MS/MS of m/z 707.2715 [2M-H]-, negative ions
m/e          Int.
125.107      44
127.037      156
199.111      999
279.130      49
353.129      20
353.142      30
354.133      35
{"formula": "C17H20F2N2O4", "smiles": "O=C(Cc1cc(F)ccc1F)N1CCN(C2(C(=O)O)CCOC2)CC1", "name": "3-{4-[2-(2,5-difluorophenyl)acetyl]piperazin-1-yl}oxolane-3-carboxylic acid", "instrument": "Bruker timsTOF Pro 2", "collision_energy": "60 eV", "ccs": "251.3"}
